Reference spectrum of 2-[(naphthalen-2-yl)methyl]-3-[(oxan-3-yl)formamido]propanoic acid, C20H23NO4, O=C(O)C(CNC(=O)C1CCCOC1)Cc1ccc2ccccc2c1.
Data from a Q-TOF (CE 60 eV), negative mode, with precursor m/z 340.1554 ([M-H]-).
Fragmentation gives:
{[80.050, 2] (C5H6N-),[96.046, 6] (C5H6NO-),[98.061, 50] (C5H8NO-),[128.071, 100] (C6H10NO2-),[167.085, 5] (C13H11-)}
